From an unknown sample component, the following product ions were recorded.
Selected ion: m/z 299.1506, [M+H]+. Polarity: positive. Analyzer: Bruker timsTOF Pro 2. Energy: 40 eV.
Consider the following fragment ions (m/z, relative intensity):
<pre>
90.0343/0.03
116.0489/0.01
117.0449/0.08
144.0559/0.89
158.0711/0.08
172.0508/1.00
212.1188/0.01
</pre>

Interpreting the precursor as [M+H]+ gives M = 299.1506 - 1.0073, i.e. 298.1433 Da.
With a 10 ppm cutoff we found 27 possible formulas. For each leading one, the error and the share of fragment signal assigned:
C16H18N4O2 +1.2 ppm, 100%
C11H19ClN8 +4.0 ppm, 53%
C14H23N2O3P -4.4 ppm, 100%
C15H23ClN2O2 -5.0 ppm, 92%
C14H17F3N4 +9.4 ppm, 99%
Parsimony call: C16H18N4O2 (+1.2 ppm, RDBE 10) beats C14H23N2O3P, which covers the fragments equally but needs more heteroatom kinds.
Main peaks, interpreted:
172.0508 C9H6N3O+, loss of C7H13NO
144.0559 C8H6N3+, loss of C8H13NO2
Spectrum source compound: O=C(c1cccc(-c2ncn[nH]2)c1)N1CCOC2(CCC2)C1, C16H18N4O2.
